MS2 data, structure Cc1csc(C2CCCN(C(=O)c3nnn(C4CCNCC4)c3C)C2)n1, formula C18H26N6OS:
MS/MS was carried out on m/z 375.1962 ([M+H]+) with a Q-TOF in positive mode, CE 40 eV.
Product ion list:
Big peaks (30-100%): 82.0662 [C5H8N+]	84.0820 [C5H10N+]	126.0380 [C6H8NS+]	166.0698 [C9H12NS+]	181.0804 [C9H13N2S+]	264.1171	292.1227 [C13H18N5OS+]
Mid-size peaks (5-30%): 96.0813 [C6H10N+]	136.0757	154.0700 [C8H12NS+]	183.0954 [C9H15N2S+]	247.0910
Collision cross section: 192.2
